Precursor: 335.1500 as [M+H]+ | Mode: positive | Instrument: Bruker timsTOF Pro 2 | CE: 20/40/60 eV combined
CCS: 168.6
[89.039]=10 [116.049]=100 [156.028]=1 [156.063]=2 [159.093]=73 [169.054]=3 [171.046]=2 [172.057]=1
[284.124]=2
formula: C19H18N4O2
fragments: 159.093 C10H11N2+, 116.049 C8H6N+, 89.039 C7H5+
smiles: COc1ccccc1-c1noc(CN(C)Cc2ccc(C#N)cc2)n1
